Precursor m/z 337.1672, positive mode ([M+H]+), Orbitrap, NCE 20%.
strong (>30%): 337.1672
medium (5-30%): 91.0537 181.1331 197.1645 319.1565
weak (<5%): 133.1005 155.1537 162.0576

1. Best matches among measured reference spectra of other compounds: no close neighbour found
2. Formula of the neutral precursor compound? C18H25ClN2O2
3. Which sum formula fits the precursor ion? C18H26ClN2O2+
4. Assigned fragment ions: 319.1565 C18H24ClN2O+, 197.1645 C11H21N2O+, 181.1331 C10H17N2O+, 155.1537 C9H19N2+, 91.0537 C7H7+
5. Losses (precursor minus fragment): H2O (water) to 319.1565
6. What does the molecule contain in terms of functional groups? amide, alcohol, tertiary amine, benzene ring, pyrrolidine, aryl chloride
7. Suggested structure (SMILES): CN1CCCC1C1CCCN1C(=O)CC(O)c1ccc(Cl)cc1
